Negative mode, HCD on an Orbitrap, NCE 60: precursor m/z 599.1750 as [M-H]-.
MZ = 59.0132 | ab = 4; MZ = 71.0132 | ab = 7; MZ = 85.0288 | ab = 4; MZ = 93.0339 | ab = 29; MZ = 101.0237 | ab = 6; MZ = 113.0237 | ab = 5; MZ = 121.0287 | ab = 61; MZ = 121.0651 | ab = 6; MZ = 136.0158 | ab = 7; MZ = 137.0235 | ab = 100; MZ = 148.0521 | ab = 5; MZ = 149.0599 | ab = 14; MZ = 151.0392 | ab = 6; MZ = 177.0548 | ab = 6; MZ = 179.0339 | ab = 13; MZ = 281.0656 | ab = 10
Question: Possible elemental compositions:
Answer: C18H38ClN4O14P (+2.0 ppm), C30H32O13 (-3.4 ppm), C23H31F2N8O5PS (-3.5 ppm), C31H34Cl2N2O6 (+4.8 ppm); 418 CHNOPSFCl formulas within 5 ppm
Question: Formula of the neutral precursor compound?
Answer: C30H32O13
Question: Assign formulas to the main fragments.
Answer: 137.0235 C7H5O3-, 121.0287 C7H5O2-, 93.0339 C6H5O-
Question: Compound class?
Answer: Prenol lipids
Question: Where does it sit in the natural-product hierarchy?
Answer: Terpenoids; Monoterpenoids
Question: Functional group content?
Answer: ester; phenol; alcohol; glycoside; benzene ring
Question: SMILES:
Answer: CC12CC3(O)OC(O1)C1(COC(=O)c4ccccc4)C3CC21OC1OC(COC(=O)c2ccc(O)cc2)C(O)C(O)C1O
Question: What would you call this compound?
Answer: mudanpioside C
Question: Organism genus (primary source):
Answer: Paeonia
